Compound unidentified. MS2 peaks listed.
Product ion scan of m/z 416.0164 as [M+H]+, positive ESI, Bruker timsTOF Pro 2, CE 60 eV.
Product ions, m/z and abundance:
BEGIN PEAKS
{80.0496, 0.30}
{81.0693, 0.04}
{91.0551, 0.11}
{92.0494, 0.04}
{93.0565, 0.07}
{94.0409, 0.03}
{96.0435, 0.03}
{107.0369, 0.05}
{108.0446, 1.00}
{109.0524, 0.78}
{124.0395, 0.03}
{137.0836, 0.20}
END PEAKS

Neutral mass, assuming [M+H]+: 416.0164 - 1.0073 = 415.0091 Da.
Elemental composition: C16H18BrNO5S, +0.5 ppm, RDBE 8.
Assigned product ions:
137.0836 C8H11NO+, loss of C8H8BrO4S
109.0524 C6H7NO+, loss of C10H12BrO4S
108.0446 C6H6NO+, loss of C10H13BrO4S
107.0369 C6H5NO+, loss of C10H14BrO4S
92.0494 C6H6N+, loss of C10H13BrO5S
91.0551 C7H7+, loss of C9H12BrNO5S
81.0693 C6H9+, loss of C10H10BrNO5S
80.0496 C5H6N+, loss of C11H13BrO5S
Suggested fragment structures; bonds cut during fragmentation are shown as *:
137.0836 *Nc1ccccc1OCC
109.0524 *Nc1ccccc1O*
108.0446 *Nc1ccccc1O*
107.0369 *Nc1ccccc1O*
Conclusion: 4-bromo-N-(2-ethoxyphenyl)-2,5-dimethoxybenzene-1-sulfonamide, C16H18BrNO5S, CCOc1ccccc1NS(=O)(=O)c1cc(OC)c(Br)cc1OC.
